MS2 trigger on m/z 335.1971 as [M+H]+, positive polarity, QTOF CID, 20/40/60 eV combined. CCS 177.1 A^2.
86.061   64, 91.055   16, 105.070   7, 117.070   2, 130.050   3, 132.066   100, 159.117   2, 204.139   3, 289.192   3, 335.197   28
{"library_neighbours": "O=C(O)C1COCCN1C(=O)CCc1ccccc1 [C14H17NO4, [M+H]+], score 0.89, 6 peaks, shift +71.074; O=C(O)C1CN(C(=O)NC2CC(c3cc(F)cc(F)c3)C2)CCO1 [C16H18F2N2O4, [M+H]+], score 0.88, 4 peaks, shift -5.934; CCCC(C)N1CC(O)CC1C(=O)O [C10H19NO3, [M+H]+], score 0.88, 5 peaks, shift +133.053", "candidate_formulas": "C18H26N2O4 (+1.7 ppm), C17H31ClO4 (-3.8 ppm), C18H26F4O (-6.4 ppm); 28 CHNOPSFCl formulas within 10 ppm", "formula": "C18H26N2O4", "diagnostic_ions": "91.055 = benzyl/tropylium", "smiles": "CC(C)C(CNC(=O)N1CCOC(C(=O)O)C1)Cc1ccccc1", "name": "4-[(2-benzyl-3-methylbutyl)carbamoyl]morpholine-2-carboxylic acid"}
